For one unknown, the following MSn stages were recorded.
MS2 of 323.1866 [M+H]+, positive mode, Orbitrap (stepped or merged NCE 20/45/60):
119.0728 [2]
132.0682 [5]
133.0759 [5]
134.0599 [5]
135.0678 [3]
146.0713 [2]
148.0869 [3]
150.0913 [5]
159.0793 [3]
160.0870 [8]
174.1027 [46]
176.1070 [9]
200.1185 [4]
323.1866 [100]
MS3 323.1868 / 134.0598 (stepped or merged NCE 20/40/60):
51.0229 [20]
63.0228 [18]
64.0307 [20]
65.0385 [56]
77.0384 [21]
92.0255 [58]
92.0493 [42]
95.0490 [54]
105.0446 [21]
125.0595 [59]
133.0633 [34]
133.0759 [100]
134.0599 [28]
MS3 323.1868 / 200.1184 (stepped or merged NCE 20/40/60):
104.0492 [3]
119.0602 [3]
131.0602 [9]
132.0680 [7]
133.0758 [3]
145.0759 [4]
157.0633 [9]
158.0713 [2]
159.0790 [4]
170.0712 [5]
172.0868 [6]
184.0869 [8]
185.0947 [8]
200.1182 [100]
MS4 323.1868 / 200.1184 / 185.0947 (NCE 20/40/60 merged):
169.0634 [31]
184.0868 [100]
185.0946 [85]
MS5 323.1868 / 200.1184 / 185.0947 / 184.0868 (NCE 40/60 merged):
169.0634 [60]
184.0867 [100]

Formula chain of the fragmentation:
C19H23N4O+, minus C11H15N3 gives C8H8NO+
C19H23N4O+, minus C7H9NO gives C12H14N3+, minus CH3 gives C11H11N3+, minus H gives C11H10N3+
formula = C19H22N4O
smiles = COc1cccc(N2CCN(c3nc4ccccc4n3C)CC2)c1
